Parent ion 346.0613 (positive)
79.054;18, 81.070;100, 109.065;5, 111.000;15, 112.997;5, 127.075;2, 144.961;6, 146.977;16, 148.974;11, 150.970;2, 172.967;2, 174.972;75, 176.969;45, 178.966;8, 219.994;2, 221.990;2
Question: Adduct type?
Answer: [M+H]+
Question: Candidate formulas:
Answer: C15H17Cl2NO4 (+1.6 ppm), C13H22Cl2FNS2 (-4.2 ppm), C10H15Cl2F2N5O2 (-8.9 ppm); 105 CHNOPSFCl formulas within 10 ppm
Question: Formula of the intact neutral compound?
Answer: C15H17Cl2NO4
Question: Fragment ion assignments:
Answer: 174.972 C7H5Cl2O+; 81.070 C6H9+; 79.054 C6H7+
Question: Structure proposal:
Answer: O=C(COc1cc(Cl)ccc1Cl)NC1CCC(C(=O)O)CC1
Question: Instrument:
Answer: Bruker timsTOF Pro 2
Question: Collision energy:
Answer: 40 eV
Question: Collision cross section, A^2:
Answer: 185.5
